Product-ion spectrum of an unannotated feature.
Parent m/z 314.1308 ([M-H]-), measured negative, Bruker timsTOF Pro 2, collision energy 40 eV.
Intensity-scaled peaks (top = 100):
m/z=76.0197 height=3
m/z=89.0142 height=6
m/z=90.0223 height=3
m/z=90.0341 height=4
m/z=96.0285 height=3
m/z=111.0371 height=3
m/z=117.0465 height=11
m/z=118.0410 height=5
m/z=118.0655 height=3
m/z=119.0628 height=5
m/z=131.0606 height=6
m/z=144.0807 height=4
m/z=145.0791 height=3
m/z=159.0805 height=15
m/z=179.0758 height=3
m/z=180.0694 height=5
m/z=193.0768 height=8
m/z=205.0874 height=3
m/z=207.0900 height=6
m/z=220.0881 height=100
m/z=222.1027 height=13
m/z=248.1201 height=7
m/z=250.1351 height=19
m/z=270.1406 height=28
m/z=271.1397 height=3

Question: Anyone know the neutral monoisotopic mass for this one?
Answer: 315.1383
Question: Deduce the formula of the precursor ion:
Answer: C17H17FN3O2-
Question: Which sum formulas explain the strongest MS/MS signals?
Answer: 270.1406 C16H17FN3-; 250.1351 C16H16N3-; 222.1027 C14H12N3-; 220.0881 C14H10N3-; 159.0805 C11H11O-
Question: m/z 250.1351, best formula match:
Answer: C16H16N3-
Question: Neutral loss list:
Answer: CO2 (carbon dioxide) to 270.1406
Question: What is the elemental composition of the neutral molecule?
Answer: C17H18FN3O2
Question: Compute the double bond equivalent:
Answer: 10
Question: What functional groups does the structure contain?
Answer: carboxylic acid, tertiary amine, aniline nitrogen, benzene ring, pyridine, piperazine, aryl fluoride
Question: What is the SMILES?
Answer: O=C(O)c1ccc(CN2CCN(c3ncccc3F)CC2)cc1
Question: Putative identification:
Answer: 4-{[4-(3-fluoropyridin-2-yl)piperazin-1-yl]methyl}benzoic acid
